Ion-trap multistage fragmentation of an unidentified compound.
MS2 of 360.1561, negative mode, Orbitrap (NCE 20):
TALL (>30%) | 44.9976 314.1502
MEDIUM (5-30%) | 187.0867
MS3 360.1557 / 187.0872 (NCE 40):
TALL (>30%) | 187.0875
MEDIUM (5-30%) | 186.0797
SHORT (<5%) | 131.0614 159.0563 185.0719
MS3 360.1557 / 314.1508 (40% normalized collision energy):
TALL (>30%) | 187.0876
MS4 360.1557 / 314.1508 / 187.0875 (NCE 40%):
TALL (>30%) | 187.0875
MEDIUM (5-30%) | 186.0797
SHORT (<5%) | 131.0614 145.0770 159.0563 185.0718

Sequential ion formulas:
C18H22N3O5-, minus C7H11NO4 gives C11H11N2O-
C18H22N3O5-, minus CH2O2 gives C17H20N3O3-, minus C6H9NO2 gives C11H11N2O-
What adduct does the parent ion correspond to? [M+HCOO]-
What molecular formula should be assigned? C17H21N3O3
Compound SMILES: O=C(NCC1CCCO1)Nc1cc2c3c(c1)CCN3C(=O)CC2
